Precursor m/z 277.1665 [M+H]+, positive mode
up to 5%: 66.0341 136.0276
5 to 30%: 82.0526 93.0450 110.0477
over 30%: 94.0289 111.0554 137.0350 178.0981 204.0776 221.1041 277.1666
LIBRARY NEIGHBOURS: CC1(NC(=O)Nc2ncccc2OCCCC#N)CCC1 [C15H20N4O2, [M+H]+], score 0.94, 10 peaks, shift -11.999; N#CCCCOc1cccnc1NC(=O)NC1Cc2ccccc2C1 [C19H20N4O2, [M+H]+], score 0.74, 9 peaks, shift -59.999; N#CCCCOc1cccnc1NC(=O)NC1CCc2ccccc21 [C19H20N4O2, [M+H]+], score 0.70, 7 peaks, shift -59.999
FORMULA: C14H20N4O2
NAME: 3-tert-butyl-1-[3-(3-cyanopropoxy)pyridin-2-yl]urea
SMILES: CC(C)(C)NC(=O)Nc1ncccc1OCCCC#N
INSTRUMENT: Bruker timsTOF Pro 2
COLLISION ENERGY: 20/40/60 eV combined
CCS: 165.8
